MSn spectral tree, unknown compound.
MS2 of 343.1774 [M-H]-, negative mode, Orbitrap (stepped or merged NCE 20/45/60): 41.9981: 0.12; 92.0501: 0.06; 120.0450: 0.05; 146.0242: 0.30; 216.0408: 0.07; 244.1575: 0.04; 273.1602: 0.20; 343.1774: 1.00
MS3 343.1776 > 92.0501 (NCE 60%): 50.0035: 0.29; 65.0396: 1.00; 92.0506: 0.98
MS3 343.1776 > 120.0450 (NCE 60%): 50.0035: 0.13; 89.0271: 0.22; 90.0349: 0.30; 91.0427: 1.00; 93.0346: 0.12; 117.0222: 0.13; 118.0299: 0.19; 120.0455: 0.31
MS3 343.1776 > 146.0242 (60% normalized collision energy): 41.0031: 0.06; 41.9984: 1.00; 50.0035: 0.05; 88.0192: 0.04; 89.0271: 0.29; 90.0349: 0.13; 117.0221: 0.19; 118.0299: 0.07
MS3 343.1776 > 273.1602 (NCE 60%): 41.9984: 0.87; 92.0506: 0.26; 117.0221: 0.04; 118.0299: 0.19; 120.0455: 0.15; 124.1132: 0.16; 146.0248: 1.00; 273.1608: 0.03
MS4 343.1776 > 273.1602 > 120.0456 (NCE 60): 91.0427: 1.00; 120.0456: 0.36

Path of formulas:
C18H23N4O3- -(C12H17N3O3)-> C6H6N-
C18H23N4O3- -(C11H17N3O2)-> C7H6NO-
C18H23N4O3- -(C10H19N3O)-> C8H4NO2-
C18H23N4O3- -(C2H2N2O)-> C16H21N2O2- -(C9H15NO)-> C7H6NO-
{"formula": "C18H24N4O3", "smiles": "CC1CCN(C(=O)Nc2ccc(C3=NNC(=O)CO3)cc2)CC1(C)C"}
